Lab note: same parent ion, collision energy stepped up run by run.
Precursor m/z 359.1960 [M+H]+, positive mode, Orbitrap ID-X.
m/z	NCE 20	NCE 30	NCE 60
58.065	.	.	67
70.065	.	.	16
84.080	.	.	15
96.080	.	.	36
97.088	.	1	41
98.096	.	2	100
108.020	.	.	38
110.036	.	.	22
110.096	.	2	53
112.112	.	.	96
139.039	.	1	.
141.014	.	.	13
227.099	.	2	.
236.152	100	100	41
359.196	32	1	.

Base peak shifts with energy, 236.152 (C13H20N2O2+) first, then 98.096 (C6H12N+) at the top of the ramp.
1. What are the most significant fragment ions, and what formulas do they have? 236.152 C13H20N2O2+; 112.112 C7H14N+; 110.096 C7H12N+; 110.036 C6H6O2+; 108.020 C6H4O2+; 98.096 C6H12N+; 97.088 C6H11N+; 96.080 C6H10N+
2. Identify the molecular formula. C20H26N2O4
3. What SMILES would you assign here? COc1ccccc1OCc1ccc(C(=O)NCC2CCCN(C)C2)o1
